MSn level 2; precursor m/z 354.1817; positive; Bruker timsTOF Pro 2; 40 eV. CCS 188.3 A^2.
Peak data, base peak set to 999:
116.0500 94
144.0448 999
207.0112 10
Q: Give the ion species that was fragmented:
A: [M+H]+
Q: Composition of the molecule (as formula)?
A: C20H23N3O3
Q: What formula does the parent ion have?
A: C20H24N3O3+
Q: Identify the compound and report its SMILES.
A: Cc1ccc(C(CNC(=O)c2ccc3cc[nH]c3c2)N2CCOCC2)o1
